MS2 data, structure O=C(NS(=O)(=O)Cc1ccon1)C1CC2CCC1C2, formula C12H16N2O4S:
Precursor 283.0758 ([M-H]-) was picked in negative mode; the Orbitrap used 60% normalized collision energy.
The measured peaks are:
41.003 21 C2HO-
41.998 999 CNO-
50.003 26 C3N-
65.040 52 C5H5-
68.014 49 C3H2NO-
69.035 34
77.965 53 NO2S-
79.957 44 O3S-
80.014 28 C4H2NO-
138.093 997 C8H12NO-
162.093 38
